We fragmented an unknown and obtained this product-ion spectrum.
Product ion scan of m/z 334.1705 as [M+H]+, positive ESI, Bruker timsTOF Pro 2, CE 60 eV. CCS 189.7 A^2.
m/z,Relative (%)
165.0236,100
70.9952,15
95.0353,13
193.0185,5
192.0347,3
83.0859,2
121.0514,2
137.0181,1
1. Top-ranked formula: C16H23N5OS
2. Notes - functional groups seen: amide; thiazole
3. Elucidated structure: CCC1CCC(CNC(=O)Cc2csc(-c3nnc[nH]3)n2)CC1
